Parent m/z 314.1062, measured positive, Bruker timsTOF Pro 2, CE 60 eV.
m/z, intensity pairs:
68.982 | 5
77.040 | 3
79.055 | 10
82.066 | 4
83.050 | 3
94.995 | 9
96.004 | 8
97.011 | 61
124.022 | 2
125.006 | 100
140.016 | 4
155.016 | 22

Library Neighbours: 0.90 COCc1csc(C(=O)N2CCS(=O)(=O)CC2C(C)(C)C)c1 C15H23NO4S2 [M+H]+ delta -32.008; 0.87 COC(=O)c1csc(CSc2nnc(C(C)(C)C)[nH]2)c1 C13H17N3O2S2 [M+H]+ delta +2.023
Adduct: [M+H]+
Neutral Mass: 313.0984
Formula: C14H19NO5S
Smiles: COCc1csc(C(=O)NC2(CC(=O)O)CCOCC2)c1
